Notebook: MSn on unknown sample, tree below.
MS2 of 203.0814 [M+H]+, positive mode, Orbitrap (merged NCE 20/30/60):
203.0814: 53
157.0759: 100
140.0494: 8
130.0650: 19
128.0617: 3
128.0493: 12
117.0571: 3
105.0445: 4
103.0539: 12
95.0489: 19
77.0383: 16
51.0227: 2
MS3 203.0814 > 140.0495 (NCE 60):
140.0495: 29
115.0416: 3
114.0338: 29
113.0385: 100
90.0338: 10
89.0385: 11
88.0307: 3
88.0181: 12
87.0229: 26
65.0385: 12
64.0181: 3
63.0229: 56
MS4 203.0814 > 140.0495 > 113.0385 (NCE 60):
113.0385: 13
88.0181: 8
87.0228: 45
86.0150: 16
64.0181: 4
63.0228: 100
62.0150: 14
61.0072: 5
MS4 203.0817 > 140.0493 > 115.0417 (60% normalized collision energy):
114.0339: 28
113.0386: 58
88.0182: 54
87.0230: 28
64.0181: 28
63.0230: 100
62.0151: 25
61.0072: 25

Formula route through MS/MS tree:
C11H11N2O2+ -(CH5NO2)-> C10H6N+ -(CHN)-> C9H5+
C11H11N2O2+ -(CH5NO2)-> C10H6N+ -(C2H)-> C8H5N+
formula	C11H10N2O2
smiles	O=C(O)Cn1ccc(-c2ccccc2)n1
